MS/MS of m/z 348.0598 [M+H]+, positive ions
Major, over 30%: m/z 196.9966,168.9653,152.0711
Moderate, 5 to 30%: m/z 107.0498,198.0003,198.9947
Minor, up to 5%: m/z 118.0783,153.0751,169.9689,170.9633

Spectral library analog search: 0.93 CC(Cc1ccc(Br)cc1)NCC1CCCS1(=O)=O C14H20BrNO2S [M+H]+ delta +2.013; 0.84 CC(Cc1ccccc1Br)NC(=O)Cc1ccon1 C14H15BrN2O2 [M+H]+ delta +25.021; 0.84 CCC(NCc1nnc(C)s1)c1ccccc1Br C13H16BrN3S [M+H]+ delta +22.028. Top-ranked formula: C17H18BrNO2. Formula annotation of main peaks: 196.9966 C9H10Br+; 168.9653 C7H6Br+; 152.0711 C8H10NO2+. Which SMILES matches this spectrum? CCC(NC(=O)COc1ccccc1)c1ccc(Br)cc1. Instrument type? Bruker timsTOF Pro 2. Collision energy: 20 eV. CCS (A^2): 178.2.
